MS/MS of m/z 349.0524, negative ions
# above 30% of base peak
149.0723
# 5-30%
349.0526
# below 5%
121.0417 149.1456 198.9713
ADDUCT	[M-H]-
FORMULA	C17H16Cl2N2O2
FRAGMENTS	149.0723 C8H9N2O-
SMILES	O=C(CCc1ccc(Cl)cc1Cl)N1CCCc2cc[nH]c(=O)c21
INSTRUMENT	Bruker timsTOF Pro 2
COLLISION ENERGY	20 eV
CCS	181.1
